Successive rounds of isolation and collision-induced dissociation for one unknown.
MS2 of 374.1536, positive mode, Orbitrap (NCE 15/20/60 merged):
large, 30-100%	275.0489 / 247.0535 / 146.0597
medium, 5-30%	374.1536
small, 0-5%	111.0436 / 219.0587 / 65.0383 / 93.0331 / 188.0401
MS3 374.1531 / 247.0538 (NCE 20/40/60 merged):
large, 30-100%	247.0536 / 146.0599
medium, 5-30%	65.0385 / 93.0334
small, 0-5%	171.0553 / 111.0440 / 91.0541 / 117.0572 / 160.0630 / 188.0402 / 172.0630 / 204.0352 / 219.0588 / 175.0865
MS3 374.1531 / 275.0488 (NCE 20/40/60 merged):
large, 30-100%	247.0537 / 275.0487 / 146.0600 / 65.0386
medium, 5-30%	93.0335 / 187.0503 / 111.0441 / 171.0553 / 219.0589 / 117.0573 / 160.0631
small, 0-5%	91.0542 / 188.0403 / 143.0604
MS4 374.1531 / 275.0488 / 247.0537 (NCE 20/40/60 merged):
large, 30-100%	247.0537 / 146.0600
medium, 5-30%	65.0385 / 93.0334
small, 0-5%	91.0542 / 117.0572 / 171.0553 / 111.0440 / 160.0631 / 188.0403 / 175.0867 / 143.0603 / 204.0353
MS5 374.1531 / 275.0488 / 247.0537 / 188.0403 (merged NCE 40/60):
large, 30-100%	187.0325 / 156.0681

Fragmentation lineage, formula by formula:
C19H24N3O3S+, minus C7H13NO gives C12H11N2O2S+
C19H24N3O3S+, minus C6H13N gives C13H11N2O3S+, minus CO gives C12H11N2O2S+, minus C2H3O2 gives C10H8N2S+
Question: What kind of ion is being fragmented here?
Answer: [M+H]+
Question: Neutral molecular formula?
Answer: C19H23N3O3S
Question: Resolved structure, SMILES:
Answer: COc1ccccc1-n1ccnc(SCC(=O)NC2CCCCC2)c1=O
